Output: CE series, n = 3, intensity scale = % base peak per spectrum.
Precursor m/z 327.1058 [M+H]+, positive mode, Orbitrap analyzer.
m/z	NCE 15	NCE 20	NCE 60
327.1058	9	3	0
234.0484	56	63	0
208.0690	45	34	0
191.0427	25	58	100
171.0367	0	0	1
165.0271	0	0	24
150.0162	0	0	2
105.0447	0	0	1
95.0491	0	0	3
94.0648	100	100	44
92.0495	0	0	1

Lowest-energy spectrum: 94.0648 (C6H8N+) on top. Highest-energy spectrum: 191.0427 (C7H6F3N2O+) on top.
{"formula": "C14H13F3N4O2", "smiles": "O=C(NCCn1nc(C(F)(F)F)ccc1=O)Nc1ccccc1"}
